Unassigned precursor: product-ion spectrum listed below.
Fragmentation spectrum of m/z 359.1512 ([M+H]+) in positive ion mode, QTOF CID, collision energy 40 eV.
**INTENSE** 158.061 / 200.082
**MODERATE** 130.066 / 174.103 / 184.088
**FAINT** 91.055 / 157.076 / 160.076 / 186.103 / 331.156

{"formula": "C21H18N4O2", "smiles": "Cc1ccc(-c2cc(C(=O)Nc3cccc(-c4nccn4C)c3)on2)cc1"}
